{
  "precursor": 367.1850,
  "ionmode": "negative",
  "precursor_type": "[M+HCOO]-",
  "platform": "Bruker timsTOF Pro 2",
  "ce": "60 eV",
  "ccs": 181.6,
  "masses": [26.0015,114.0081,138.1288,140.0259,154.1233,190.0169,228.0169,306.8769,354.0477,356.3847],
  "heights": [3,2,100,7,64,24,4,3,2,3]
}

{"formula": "C15H25F3N2O2", "precursor_ion": "C16H26F3N2O4-", "fragments": "154.1233 C9H16NO-, 138.1288 C9H16N-", "smiles": "CC(C)(C)C1CCN(C(=O)NCC2(C(F)(F)F)CC2)CC1O"}
